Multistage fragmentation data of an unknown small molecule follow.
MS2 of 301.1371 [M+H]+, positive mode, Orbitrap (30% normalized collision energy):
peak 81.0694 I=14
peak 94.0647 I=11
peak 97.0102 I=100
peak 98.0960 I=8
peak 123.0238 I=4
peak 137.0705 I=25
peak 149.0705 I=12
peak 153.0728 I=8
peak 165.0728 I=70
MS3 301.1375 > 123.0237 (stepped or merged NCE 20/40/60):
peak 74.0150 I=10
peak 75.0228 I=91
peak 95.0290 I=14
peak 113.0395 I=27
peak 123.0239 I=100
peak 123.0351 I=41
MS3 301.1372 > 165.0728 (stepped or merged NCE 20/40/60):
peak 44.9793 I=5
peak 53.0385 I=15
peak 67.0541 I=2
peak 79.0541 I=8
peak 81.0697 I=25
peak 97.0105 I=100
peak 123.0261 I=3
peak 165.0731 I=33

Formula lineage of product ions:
C17H21N2OS+ -(C7H8N2O)-> C10H13S+
FORMULA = C17H20N2OS
SMILES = O=C(NCC1(c2cccs2)CCCC1)Nc1ccccc1
